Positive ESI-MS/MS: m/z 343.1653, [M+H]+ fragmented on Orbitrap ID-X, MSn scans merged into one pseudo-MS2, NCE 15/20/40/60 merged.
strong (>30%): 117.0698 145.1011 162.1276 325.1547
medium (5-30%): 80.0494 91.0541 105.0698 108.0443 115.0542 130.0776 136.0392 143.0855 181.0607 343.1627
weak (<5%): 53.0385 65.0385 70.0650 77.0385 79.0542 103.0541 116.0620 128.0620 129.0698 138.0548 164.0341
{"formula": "C19H22N2O4", "smiles": "c1(NC(=O)NCC(C)(O)CCc2ccccc2)ccc2c(c1)OCO2"}
